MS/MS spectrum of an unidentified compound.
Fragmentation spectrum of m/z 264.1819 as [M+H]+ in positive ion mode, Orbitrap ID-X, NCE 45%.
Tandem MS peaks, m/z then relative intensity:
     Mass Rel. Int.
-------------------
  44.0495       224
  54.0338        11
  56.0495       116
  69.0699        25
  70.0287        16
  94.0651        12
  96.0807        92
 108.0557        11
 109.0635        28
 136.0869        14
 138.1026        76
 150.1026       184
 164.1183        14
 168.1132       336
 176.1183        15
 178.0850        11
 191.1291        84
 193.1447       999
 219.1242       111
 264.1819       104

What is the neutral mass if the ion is [M+H]+? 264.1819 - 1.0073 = 263.1746 Da.
Candidates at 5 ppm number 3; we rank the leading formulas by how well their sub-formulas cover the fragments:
C13H21N5O +0.1 ppm, 100%
C10H22FN5O2 -4.3 ppm, 25%
C13H29NS2 +1.8 ppm, 20%
Taking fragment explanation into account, C13H21N5O ranks highest (+0.1 ppm; RDBE 6).
Assigned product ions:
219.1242 C11H15N4O+, loss of dimethylamine or ethylamine (C2H7N)
193.1447 C10H17N4+, loss of C3H5NO
150.1026 C8H12N3+, loss of C5H10N2O
56.0495 C3H6N+, loss of C10H16N4O
44.0495 C2H6N+, loss of C11H16N4O
Likely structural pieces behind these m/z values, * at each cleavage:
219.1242 *C(=O)N1CCn2c(nnc2C2CCCC2)C1
193.1447 *N1CCn2c(nnc2C2CCCC2)C1
Result: 3-cyclopentyl-N-ethyl-5H,6H,7H,8H-[1,2,4]triazolo[4,3-a]pyrazine-7-carboxamide | C13H21N5O | c1(C2CCCC2)nnc2n1CCN(C(=O)NCC)C2
Similar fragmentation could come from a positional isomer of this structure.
